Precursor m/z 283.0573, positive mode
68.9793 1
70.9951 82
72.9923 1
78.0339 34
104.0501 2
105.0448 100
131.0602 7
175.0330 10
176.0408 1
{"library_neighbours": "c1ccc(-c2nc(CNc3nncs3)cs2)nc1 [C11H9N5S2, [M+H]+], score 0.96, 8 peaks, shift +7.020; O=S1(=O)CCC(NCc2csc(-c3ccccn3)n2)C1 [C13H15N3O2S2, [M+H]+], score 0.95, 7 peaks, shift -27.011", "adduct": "[M+H]+", "candidate_formulas": "C8H11FN2O8 (+0.3 ppm), C12H14N2O2S2 (+1.3 ppm), C10H11N4O4P (-6.3 ppm); 54 CHNOPSFCl formulas within 10 ppm", "formula": "C12H14N2O2S2", "fragments": "175.0330 C9H7N2S+; 78.0339 C5H4N+; 70.9951 C3H3S+", "smiles": "c1(CSCC(O)CO)csc(-c2ccccn2)n1", "instrument": "Bruker timsTOF Pro 2", "collision_energy": "60 eV", "ccs": "155.2"}
